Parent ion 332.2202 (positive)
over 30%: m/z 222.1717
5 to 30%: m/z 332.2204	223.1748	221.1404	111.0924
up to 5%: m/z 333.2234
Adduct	[M+H]+
Candidate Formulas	C15H29F4NO2 (-1.6 ppm), C16H25N7O (+2.6 ppm), C20H29NO3 (-5.5 ppm), C18H34ClNS (+8.7 ppm); 16 CHNOPSFCl formulas within 10 ppm
Formula	C16H25N7O
Smiles	CCc1nnc(CN2CCN(C)C(c3nc(C4CC4)no3)C2)n1C
Instrument	Bruker timsTOF Pro 2
Collision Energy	20 eV
Ccs	177.9
